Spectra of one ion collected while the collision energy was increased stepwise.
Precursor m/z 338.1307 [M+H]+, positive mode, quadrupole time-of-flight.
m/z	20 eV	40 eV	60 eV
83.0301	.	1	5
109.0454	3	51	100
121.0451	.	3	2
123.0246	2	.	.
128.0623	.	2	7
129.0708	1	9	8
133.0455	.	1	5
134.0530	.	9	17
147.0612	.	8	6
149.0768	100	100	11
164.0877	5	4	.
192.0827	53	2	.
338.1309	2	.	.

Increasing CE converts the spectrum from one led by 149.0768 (C10H10F+) to one led by 109.0454 (C7H6F+).
Q: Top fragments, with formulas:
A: 192.0827 C11H11FNO+; 149.0768 C10H10F+; 134.0530 C9H7F+; 109.0454 C7H6F+
Q: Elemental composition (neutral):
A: C19H16FN3O2
Q: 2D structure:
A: N#Cc1ccc(NC(=O)C(=O)N2CCC(c3cccc(F)c3)C2)cc1
Q: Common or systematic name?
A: N-(4-cyanophenyl)-2-[3-(3-fluorophenyl)pyrrolidin-1-yl]-2-oxoacetamide
